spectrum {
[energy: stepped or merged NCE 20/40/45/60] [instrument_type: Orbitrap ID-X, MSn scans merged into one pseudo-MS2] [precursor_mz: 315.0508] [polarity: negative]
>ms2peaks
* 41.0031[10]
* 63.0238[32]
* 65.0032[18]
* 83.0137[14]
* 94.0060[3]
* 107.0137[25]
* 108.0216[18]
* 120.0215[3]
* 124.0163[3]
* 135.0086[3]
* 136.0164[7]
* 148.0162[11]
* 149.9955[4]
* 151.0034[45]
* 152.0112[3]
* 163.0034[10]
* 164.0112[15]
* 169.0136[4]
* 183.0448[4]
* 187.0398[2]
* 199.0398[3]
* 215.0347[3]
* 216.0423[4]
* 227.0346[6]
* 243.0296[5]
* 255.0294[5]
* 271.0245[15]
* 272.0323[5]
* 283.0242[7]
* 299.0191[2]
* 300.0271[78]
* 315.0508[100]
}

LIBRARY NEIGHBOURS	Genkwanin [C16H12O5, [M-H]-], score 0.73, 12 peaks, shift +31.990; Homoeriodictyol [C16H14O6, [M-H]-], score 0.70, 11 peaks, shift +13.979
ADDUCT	[M-H]-
FORMULA	C16H12O7
NEUTRAL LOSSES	CH3 (a methyl radical) to 300.0271
CLASS	Phenylpropanoids and polyketides > Flavonoids
NP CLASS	Shikimates and Phenylpropanoids / Flavonoids / Flavonols
SMILES	COc1ccc(-c2oc3cc(O)cc(O)c3c(=O)c2O)cc1O
NAME	Tamarixetin
